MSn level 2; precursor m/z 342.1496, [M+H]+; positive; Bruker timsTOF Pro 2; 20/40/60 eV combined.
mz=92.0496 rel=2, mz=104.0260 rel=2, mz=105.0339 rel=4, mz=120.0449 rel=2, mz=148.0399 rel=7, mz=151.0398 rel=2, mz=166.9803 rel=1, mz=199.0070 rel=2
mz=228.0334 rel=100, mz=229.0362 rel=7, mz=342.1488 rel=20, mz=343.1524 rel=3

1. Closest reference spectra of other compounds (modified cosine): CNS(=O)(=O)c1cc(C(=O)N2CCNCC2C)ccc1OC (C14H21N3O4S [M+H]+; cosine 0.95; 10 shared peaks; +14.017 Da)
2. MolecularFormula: C15H23N3O4S
3. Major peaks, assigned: 228.0334 C9H10NO4S+, 148.0399 C8H6NO2+, 105.0339 C7H5O+
4. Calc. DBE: 6
5. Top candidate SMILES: CNS(=O)(=O)c1cc(C(=O)N2CCN(C)CC2C)ccc1OC
